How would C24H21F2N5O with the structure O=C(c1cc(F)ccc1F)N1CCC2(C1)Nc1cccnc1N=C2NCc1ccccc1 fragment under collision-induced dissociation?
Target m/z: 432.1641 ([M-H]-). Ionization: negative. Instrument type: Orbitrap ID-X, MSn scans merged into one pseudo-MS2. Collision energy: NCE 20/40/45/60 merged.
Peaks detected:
moderate	41.998, 158.072, 183.067, 211.062, 263.130
intense	73.008, 93.015, 113.021, 118.041, 305.084, 325.090, 432.165
